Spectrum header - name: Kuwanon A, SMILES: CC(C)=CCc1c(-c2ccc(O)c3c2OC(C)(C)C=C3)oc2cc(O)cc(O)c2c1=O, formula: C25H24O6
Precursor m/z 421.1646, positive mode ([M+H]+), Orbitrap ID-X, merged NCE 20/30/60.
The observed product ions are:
Dominant at m/z 365.1014 421.1642.
Intermediate at m/z 81.0695 153.0178 229.0496 267.0652 295.0600 322.0469 323.0548 347.0911.
Minor at m/z 135.0437 283.0603.
